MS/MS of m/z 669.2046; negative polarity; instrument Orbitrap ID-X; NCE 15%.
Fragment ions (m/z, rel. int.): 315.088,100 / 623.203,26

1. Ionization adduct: [M+HCOO]-
2. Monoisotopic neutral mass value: 624.2054
3. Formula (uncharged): C29H36O15
4. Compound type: Phenylpropanoids and polyketides > Flavonoids
5. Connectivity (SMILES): COc1ccc(C2CC(=O)c3c(O)cc(OC4OC(COC5OC(C)C(O)C(O)C5O)C(O)C(O)C4O)cc3O2)cc1OC
6. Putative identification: Methyl hesperidin
